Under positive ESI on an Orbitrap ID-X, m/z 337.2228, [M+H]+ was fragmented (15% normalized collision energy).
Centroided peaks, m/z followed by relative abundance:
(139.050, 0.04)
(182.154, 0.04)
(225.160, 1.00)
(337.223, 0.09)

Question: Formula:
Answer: C17H28N4O3
Question: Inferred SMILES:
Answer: CCCCN(C)C(=O)C1CCN(C(=O)c2cn(C)c(=O)n2C)CC1
